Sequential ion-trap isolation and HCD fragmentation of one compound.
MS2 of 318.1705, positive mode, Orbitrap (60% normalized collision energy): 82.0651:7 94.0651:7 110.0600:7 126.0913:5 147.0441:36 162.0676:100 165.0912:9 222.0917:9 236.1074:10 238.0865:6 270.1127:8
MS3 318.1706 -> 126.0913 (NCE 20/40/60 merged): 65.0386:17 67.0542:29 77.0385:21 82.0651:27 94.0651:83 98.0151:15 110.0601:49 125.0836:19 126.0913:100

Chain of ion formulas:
C18H24NO4+ -(C11H12O3)-> C7H12NO+
- What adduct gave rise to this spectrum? [M+H]+
- What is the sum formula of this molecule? C18H23NO4
- Which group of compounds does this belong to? Quinolines and derivatives / Benzoquinolines
- Molecular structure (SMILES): COc1cc2c(cc1OC)C1C(O)C(OC)C=C3CCN(C2)C31
- Which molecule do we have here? Galanthine
- Reported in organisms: Zephyranthes citrina, Zephyranthes carinata, Lycoris incarnata, Hippeastrum puniceum, among others
